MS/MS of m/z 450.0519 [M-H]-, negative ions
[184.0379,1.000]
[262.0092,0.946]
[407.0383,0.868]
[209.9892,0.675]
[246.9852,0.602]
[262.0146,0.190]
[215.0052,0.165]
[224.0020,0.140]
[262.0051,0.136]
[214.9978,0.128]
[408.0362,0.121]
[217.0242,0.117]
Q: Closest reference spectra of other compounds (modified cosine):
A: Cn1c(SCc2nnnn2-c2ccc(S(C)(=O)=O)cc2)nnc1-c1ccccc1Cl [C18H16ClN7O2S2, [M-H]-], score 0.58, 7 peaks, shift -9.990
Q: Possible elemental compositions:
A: C18H13ClF3N7S (-0.4 ppm), C22H17Cl2F2NO3 (+8.5 ppm), C19H14FNO11 (+9.1 ppm); 347 CHNOPSFCl formulas within 10 ppm
Q: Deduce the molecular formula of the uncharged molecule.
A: C18H13ClF3N7S
Q: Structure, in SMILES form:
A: Cn1c(SCc2nnnn2-c2ccc(C(F)(F)F)cc2)nnc1-c1ccccc1Cl
Q: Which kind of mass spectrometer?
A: Bruker timsTOF Pro 2
Q: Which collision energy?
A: 40 eV
Q: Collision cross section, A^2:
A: 196.3
